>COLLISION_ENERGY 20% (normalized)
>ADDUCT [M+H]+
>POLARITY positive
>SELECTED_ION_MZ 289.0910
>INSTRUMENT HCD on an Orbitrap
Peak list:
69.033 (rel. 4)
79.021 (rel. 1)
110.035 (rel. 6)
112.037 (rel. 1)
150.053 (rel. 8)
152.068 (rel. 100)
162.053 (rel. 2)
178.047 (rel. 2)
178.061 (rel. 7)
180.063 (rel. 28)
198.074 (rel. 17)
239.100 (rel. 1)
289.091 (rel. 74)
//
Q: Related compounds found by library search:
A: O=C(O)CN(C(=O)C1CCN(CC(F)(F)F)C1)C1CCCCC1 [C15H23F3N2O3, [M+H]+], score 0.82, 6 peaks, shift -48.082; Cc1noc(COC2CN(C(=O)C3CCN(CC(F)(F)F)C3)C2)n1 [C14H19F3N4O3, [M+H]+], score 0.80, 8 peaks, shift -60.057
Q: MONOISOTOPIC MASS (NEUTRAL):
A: 288.0834
Q: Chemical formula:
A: C11H11F3N4O2
Q: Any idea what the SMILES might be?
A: FC(F)(F)CN1CCC(c2nc(-c3cocn3)no2)C1
